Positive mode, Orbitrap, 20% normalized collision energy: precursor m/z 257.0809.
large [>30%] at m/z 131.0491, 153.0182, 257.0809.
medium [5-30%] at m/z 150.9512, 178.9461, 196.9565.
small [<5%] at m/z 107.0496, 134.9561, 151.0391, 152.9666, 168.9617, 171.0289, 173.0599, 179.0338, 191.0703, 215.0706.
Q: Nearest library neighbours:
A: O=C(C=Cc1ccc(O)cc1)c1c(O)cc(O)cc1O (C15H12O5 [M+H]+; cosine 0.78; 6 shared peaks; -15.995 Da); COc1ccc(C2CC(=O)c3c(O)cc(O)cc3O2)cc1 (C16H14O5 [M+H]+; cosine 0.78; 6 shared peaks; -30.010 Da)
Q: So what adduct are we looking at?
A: [M+H]+
Q: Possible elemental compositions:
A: C15H12O4 (+0.3 ppm), C12H13FO5 (-4.2 ppm), C16H8N4 (-5.0 ppm); 14 CHNOPSFCl formulas within 5 ppm
Q: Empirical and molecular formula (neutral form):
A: C15H12O4
Q: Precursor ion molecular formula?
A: C15H13O4+
Q: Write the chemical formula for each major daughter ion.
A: 153.0182 C7H5O4+; 131.0491 C9H7O+
Q: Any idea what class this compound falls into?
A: Linear 1,3-diarylpropanoids
Q: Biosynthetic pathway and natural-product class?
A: Shikimates and Phenylpropanoids / Flavonoids / Chalcones
Q: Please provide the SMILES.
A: O=C(C=Cc1ccccc1)c1c(O)cc(O)cc1O
Q: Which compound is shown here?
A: Pinocembrin chalcone
Q: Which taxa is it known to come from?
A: Populus szechuanica, Populus laurifolia, Piper lanceifolium, Helichrysum acutatum, among others
